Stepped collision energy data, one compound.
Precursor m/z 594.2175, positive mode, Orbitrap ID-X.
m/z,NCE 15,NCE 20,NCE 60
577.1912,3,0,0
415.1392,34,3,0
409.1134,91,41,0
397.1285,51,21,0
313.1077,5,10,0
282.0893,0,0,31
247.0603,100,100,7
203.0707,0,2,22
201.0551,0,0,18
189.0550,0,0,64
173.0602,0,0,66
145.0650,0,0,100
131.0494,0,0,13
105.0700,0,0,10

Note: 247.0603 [C13H11O5+] is the top peak at low CE, replaced by 145.0650 [C10H9O+] once the energy is high.
1. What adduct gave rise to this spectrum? [M+NH4]+
2. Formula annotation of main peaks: 415.1392 C22H23O8+; 409.1134 C19H21O10+; 397.1285 C22H21O7+; 313.1077 C18H17O5+; 247.0603 C13H11O5+; 203.0707 C12H11O3+; 201.0551 C12H9O3+; 189.0550 C11H9O3+
3. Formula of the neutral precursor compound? C28H32O13
4. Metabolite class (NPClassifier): Shikimates and Phenylpropanoids; Lignans; Arylnaphthalene and aryltetralin lignans
5. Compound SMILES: COc1cc(C2c3cc4c(c(OC5OC(CO)C(O)C(O)C5O)c3CC3COC(=O)C32)OCO4)cc(OC)c1OC
6. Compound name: (-)-beta-Peltatin-5-o-beta-D-glucopyranoside
